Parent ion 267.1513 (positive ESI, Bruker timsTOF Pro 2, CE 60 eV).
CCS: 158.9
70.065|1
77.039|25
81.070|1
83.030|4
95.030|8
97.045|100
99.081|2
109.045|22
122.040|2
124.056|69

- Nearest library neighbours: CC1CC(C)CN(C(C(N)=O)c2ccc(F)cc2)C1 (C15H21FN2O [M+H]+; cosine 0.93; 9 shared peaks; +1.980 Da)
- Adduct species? [M+H]+
- Formulas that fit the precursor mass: C11H20F2N2O3 (-0.7 ppm), C16H23ClO (+1.1 ppm), C14H19FN2O2 (+3.6 ppm), C14H22N2OS (-4.7 ppm), C9H20ClFN6 (+6.8 ppm); 13 CHNOPSFCl formulas within 10 ppm
- Based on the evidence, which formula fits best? C14H19FN2O2
- Which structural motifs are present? amide, secondary amine, benzene ring, aryl fluoride
- Which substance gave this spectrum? 2-(4-fluorophenyl)-2-{[1-(oxolan-2-yl)ethyl]amino}acetamide
- Annotation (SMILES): CC(NC(C(N)=O)c1ccc(F)cc1)C1CCCO1
